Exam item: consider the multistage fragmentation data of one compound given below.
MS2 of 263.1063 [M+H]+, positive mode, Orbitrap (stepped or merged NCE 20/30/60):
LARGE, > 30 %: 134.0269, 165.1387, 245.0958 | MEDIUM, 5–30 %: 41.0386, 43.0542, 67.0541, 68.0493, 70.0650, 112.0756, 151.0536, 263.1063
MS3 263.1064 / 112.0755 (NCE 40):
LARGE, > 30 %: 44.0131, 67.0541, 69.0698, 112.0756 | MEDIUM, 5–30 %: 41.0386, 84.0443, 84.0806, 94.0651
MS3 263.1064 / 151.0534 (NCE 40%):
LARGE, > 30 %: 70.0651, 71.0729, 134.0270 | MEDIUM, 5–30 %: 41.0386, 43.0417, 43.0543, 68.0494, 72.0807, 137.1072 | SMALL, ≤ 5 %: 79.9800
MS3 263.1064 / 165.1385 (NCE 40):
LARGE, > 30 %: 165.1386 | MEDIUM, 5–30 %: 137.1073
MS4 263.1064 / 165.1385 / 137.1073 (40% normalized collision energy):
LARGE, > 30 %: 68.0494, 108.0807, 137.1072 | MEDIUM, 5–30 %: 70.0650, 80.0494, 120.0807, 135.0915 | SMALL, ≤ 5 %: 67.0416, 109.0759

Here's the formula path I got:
C10H19N2O4S+, minus C4H9NO3S gives C6H10NO+
C10H19N2O4S+, minus C6H8O2 gives C4H11N2O2S+
Give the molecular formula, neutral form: C10H18N2O4S
Structure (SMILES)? O=C(O)C1CCC(NS(=O)(=O)N2CCCC2)C1
